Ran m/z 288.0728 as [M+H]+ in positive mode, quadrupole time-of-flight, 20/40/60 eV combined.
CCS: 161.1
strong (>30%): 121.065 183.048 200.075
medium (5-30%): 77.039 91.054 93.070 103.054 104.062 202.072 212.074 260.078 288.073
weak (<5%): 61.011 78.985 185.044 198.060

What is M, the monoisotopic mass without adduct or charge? 287.0650. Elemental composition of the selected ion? C12H18NO3S2+. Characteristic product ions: 91.054 = benzyl/tropylium, 77.039 = phenyl. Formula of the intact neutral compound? C12H17NO3S2. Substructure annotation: amide; thioether; benzene ring. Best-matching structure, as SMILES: CSCC(=O)NCCc1ccc(S(C)(=O)=O)cc1.
